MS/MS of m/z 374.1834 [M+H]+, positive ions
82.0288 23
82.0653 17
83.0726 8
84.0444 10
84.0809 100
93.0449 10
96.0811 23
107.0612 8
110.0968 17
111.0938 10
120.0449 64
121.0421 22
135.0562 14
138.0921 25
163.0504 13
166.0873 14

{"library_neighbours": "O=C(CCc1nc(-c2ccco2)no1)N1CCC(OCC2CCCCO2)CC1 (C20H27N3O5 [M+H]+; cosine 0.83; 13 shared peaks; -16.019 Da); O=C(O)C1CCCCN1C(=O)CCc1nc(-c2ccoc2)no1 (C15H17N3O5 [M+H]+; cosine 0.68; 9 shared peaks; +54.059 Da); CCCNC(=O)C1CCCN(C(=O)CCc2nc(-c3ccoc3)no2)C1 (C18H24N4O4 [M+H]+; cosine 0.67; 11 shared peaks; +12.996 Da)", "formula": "C18H23N5O4", "precursor_ion": "C18H24N5O4+", "smiles": "O=C(CCc1nc(-c2ccco2)no1)N1CCCC(N2CCNCC2=O)C1", "instrument": "Bruker timsTOF Pro 2", "collision_energy": "60 eV", "ccs": "179.4"}
